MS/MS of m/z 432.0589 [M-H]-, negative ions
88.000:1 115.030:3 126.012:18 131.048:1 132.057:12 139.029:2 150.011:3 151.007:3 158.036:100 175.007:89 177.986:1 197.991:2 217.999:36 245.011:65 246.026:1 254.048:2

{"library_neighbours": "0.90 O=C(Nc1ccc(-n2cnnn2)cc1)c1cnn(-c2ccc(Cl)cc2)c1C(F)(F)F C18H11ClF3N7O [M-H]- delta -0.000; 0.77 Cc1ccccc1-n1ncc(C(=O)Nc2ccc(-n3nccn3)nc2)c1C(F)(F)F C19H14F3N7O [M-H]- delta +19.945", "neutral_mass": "433.0666", "formula": "C18H11ClF3N7O", "smiles": "O=C(Nc1cccc(-n2cnnn2)c1)c1cnn(-c2ccc(Cl)cc2)c1C(F)(F)F", "instrument": "Bruker timsTOF Pro 2", "collision_energy": "40 eV", "ccs": "199.4"}
